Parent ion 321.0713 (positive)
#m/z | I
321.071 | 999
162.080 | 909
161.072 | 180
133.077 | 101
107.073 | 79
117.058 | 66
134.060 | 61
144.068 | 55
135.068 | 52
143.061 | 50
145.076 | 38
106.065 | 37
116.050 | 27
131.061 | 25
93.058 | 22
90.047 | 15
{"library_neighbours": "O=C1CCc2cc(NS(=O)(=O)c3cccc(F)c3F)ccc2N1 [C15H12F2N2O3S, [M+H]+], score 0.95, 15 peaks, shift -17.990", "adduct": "[M+H]+", "candidate_formulas": "C15H13FN2O3S (+2.9 ppm), C14H16Cl2F2N2 (-5.7 ppm), C8H10F2N8O2S (+7.7 ppm); 92 CHNOPSFCl formulas within 10 ppm", "formula": "C15H13FN2O3S", "fragments": "134.060 C8H8NO+, 117.058 C8H7N+, 107.073 C7H9N+", "smiles": "O=C1CCc2cc(NS(=O)(=O)c3ccccc3F)ccc2N1", "instrument": "Bruker timsTOF Pro 2", "collision_energy": "stepped 20/40/60 eV", "ccs": "177.9"}
